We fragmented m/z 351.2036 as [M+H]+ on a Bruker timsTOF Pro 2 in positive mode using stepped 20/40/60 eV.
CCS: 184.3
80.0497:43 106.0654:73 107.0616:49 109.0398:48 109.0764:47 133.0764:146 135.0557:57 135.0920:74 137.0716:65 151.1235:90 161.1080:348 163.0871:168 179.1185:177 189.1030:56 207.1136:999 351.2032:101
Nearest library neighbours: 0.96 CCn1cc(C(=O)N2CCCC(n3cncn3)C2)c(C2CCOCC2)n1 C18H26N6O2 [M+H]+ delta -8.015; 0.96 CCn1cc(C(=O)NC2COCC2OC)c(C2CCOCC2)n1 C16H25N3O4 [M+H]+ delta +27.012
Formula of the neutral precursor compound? C17H26N4O4
Predicted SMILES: CCn1cc(C(=O)N2CCOC(C(=O)NC)C2)c(C2CCOCC2)n1
